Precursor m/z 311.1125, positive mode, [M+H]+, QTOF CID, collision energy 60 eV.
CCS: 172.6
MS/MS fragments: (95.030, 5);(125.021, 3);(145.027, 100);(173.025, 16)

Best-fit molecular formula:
C14H13F3N4O
SMILES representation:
O=C(NCc1nncn1C1CC1)c1ccc(C(F)(F)F)cc1
